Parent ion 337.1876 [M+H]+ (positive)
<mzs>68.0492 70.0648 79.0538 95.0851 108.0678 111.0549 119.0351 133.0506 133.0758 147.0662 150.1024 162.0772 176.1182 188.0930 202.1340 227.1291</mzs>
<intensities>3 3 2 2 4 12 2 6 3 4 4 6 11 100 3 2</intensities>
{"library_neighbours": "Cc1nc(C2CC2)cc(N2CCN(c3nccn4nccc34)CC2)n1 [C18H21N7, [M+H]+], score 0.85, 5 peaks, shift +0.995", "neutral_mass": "336.1811", "candidate_formulas": "C17H20N8 (-2.3 ppm), C19H23F3N2 (-3.0 ppm), C16H32O3S2 (+3.1 ppm), C10H25N8O3P (+4.8 ppm); 14 CHNOPSFCl formulas within 5 ppm", "formula": "C17H20N8", "smiles": "C1CN(c2ncnc3[nH]ncc23)CCN1c1cc(C)nc(C2CC2)n1", "instrument": "Orbitrap ID-X", "collision_energy": "NCE 60%"}
